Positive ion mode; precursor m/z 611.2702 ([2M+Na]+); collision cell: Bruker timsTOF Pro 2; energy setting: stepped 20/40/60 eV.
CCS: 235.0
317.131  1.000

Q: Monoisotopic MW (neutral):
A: 294.1402
Q: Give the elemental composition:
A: C15H22N2O2S
